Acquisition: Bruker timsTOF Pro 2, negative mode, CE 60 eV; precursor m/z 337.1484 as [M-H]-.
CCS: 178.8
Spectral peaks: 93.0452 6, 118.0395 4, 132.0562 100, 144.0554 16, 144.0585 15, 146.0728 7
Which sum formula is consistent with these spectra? C16H20F2N4O2. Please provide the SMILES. Cc1nn(CC(=O)NCC2(O)CCC(F)(F)CC2)c2ncccc12.
